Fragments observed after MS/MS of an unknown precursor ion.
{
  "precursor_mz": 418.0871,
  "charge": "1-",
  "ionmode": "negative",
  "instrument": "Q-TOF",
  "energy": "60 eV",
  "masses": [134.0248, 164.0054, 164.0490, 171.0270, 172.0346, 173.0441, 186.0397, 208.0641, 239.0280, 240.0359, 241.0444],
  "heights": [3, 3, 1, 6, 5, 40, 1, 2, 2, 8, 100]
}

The [M-H]- assignment implies a neutral mass of 418.0871 + 1.0073 = 419.0944 Da.
Elemental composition C22H17N3O4S (+1.0 ppm, RDBE 16), picked from 225 formulas within 10 ppm.
Interpretation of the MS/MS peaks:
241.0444 C13H9N2OS-, loss of C9H7NO3
164.0054 C7H4N2OS-, loss of C15H12NO3
Bond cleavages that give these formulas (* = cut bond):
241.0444 *n1cnc2sc(C)c(-c3ccccc3)c2c1=O
164.0054 *c1c(C)sc2ncn(*)c(=O)c12
Our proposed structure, c1ccccc1-c1c(C)sc2ncn(CC(=O)Nc3ccc4c(c3)OCO4)c(=O)c12, matches the formula C22H17N3O4S.
